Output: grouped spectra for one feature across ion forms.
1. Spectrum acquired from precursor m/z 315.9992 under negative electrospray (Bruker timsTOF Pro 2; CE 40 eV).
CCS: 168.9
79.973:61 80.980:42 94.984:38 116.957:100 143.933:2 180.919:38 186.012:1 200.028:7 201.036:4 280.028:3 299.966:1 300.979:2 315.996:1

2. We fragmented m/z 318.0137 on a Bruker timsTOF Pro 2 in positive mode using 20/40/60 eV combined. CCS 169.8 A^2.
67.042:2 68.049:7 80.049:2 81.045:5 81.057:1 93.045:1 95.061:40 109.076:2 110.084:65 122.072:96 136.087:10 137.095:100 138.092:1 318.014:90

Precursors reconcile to 317.0065 from 315.9992 as [M-H]-; 317.0064 from 318.0137 as [M+H]+.
Question: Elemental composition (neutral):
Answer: C11H12ClN3O2S2
Question: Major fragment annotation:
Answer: from the [M-H]- precursor, 180.919 C4H2ClO2S2-; 116.957 C4H2ClS-; 80.980 C4HS-; 79.973 C4S-
Question: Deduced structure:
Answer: c1(NS(=O)(=O)c2ccc(Cl)s2)ccc(N(C)C)nc1
